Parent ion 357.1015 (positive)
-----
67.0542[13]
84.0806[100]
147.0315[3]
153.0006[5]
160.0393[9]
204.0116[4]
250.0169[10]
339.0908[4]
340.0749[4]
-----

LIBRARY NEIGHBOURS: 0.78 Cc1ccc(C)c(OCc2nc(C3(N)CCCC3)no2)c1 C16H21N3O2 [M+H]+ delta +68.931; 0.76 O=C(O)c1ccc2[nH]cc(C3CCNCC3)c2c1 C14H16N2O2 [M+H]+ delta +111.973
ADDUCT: [M+H]+
FORMULA: C17H16N4O3S
FRAGMENTS: 340.0749 C17H14N3O3S+; 339.0908 C17H15N4O2S+; 204.0116 C10H6NO2S+; 84.0806 C5H10N+; 67.0542 C5H7+
SMILES: NC1(c2noc(-c3csc(-c4ccc5c(c4)OCO5)n3)n2)CCCC1
INSTRUMENT: Orbitrap ID-X
COLLISION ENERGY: stepped or merged NCE 15/20/60
